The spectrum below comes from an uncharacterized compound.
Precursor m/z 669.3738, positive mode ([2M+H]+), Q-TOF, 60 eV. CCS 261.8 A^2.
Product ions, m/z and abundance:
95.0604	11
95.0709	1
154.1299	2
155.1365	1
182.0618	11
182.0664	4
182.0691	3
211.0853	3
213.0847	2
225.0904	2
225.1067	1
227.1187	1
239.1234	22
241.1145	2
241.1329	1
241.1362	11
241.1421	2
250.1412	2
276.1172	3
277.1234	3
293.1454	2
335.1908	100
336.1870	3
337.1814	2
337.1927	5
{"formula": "C17H26N4OS", "smiles": "Cc1nc(C(C)(C)C)sc1C(=O)N(Cc1cnn(C)c1)C(C)C"}
